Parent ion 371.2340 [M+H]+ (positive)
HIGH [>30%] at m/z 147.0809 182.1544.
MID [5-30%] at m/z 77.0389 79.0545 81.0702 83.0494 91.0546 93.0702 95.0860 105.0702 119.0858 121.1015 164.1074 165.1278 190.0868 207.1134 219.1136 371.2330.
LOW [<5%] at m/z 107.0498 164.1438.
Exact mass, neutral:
370.2256
Possible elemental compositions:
C22H30N2O3 (+2.9 ppm), C22H33ClF2 (+7.7 ppm), C15H35FN4OS2 (+8.4 ppm), C15H35N2O6P (+9.3 ppm); 43 CHNOPSFCl formulas within 10 ppm
Empirical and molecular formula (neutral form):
C22H30N2O3
Functional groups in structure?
urea, benzene ring
Output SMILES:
O=C(NCCc1ccc2c(c1)CCO2)N1CC2(CCC2)C1C1CCOCC1
MS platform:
Bruker timsTOF Pro 2
CE:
20/40/60 eV combined
Collision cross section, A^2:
188.5
